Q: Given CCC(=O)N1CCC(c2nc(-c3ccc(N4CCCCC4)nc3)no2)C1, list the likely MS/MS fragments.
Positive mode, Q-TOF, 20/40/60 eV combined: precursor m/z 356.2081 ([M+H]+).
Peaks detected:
strong (>30%): 356.209 [C19H26N5O2+] 203.130 [C11H15N4+]
medium (5-30%): 98.060 [C5H8NO+] 204.123 147.067 [C7H7N4+] 201.114 [C11H13N4+] 70.066 [C4H8N+] 148.051 [C7H6N3O+] 188.119 132.056 [C7H6N3+] 300.182 [C16H22N5O+]
weak (<5%): 173.083 [C9H9N4+] 135.067 174.071 231.124 [C12H15N4O+] 154.086 354.193 257.141 [C14H17N4O+] 186.103
